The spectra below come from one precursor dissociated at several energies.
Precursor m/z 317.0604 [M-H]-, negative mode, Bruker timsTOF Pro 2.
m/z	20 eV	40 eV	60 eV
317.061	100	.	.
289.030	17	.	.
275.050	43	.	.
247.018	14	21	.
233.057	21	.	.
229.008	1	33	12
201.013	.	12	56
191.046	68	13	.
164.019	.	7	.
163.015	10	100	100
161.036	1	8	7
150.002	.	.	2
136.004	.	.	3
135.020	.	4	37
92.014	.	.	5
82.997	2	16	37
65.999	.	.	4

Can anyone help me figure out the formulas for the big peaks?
289.030 C13H9N2O4S-, 275.050 C13H11N2O3S-, 247.018 C11H7N2O3S-, 233.057 C11H9N2O4-, 229.008 C11H5N2O2S-, 201.013 C10H5N2OS-, 191.046 C9H7N2O3-, 82.997 C4H3S-
Which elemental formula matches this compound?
C15H14N2O4S
Enter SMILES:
CC(=O)Nc1cc2c(cc1NC(=O)c1cccs1)OCCO2
Proper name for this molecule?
N-(7-acetamido-2,3-dihydro-1,4-benzodioxin-6-yl)thiophene-2-carboxamide
